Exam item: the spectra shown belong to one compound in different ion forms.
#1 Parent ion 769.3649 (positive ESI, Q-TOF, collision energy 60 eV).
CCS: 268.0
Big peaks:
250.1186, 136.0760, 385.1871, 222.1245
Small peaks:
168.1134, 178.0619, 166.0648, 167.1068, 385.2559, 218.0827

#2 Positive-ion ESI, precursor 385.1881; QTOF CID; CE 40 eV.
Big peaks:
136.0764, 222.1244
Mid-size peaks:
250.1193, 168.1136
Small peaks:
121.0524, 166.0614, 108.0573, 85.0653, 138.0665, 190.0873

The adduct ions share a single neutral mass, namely 384.1788 from 769.3649 as [2M+H]+, 384.1808 from 385.1881 as [M+H]+.
Q: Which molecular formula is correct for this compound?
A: C20H24N4O4
Q: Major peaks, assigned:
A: from the [2M+H]+ precursor, 385.1871 C20H25N4O4+, 250.1186 C12H16N3O3+, 222.1245 C11H16N3O2+, 168.1134 C8H14N3O+, 136.0760 C8H10NO+
Q: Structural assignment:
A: COc1ccc(N2CC(C(=O)Nc3cnn(CC4CCCO4)c3)CC2=O)cc1
